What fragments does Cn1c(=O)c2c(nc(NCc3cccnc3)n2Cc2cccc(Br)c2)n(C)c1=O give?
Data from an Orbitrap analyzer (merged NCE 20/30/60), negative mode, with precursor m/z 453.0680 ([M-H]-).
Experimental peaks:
```
41.998:5.3 CNO-
167.035:3.9
179.056:6.0 C7H7N4O2-
204.052:5.7 C8H6N5O2-
206.067:12.6 C8H8N5O2-
217.061:8.6
283.094:45.9 C13H11N6O2-
284.101:100.0 C13H12N6O2-
453.066:23.7 C20H18BrN6O2-
```
